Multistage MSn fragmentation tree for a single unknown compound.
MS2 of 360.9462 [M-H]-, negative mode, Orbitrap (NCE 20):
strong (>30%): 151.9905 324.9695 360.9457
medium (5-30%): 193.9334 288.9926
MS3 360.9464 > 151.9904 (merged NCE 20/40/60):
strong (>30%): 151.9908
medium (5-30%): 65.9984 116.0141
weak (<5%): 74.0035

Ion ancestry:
C14H9Cl4N2O- -(C7H6Cl3N)-> C7H3ClNO-
Formula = C14H10Cl4N2O
Smiles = CC(=NNc1c(Cl)cc(Cl)cc1Cl)c1cc(Cl)ccc1O
Name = Mitochondrial Fusion Promoter M1
